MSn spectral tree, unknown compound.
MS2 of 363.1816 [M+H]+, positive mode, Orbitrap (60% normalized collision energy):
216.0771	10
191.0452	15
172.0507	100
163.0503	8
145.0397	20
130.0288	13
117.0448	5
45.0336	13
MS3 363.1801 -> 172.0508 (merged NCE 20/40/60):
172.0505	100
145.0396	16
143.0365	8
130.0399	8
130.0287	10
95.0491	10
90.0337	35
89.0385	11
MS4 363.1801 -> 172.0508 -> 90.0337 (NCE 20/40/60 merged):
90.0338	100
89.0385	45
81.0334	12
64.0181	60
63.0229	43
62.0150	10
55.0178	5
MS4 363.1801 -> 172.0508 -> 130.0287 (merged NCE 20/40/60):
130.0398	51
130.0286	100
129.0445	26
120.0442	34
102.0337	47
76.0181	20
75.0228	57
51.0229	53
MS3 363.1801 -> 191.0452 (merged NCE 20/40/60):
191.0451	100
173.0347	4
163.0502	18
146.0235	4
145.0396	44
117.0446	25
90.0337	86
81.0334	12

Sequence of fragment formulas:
C21H23N4O2+ -(C12H17NO)-> C9H6N3O+ -(CH2N2)-> C8H4NO+
Formula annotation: C21H22N4O2
SMILES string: CCc1ccc(C2CNCCN2C(=O)c2n[nH]c(=O)c3ccccc23)cc1
